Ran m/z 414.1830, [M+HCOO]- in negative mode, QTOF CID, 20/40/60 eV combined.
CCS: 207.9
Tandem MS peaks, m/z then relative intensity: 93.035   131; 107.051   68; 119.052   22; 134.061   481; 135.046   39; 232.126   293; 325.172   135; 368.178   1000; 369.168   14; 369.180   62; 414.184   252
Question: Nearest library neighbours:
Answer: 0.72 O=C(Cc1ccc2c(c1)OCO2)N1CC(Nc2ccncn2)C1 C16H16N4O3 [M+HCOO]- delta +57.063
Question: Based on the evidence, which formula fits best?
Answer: C21H24FN3O2
Question: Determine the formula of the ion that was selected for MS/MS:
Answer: C22H25FN3O4-
Question: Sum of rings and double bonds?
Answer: 11
Question: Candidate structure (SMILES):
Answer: O=C(NC1CCN(Cc2ccc(F)cc2)CC1)NC1COc2ccccc21
Question: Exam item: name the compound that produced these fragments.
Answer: 3-(2,3-dihydro-1-benzofuran-3-yl)-1-{1-[(4-fluorophenyl)methyl]piperidin-4-yl}urea
